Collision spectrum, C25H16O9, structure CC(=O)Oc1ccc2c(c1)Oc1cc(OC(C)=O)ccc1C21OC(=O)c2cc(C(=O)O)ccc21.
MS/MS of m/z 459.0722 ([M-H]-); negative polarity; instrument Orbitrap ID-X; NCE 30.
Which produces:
(371.091, 100) "C23H15O5-"
(329.080, 94) "C21H13O4-"
(328.073, 72) "C21H12O4-"
(373.070, 39) "C22H13O6-"
(286.062, 20)
(285.055, 11)
(287.070, 9)
(331.059, 7) "C20H11O5-"
(370.083, 2) "C23H14O5-"
(372.062, 2) "C22H12O6-"
